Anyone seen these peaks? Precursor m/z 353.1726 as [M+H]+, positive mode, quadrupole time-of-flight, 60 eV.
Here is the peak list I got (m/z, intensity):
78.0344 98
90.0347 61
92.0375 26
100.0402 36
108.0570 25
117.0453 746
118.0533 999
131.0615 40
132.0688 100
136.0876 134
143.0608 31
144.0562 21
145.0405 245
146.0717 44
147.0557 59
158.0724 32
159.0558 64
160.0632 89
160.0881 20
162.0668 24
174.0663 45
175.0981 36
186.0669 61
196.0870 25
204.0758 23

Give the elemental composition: C18H20N6O2. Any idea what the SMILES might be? COC1CC(c2nc(C3CC3)n[nH]2)N(C(=O)c2cccc3nccn23)C1.
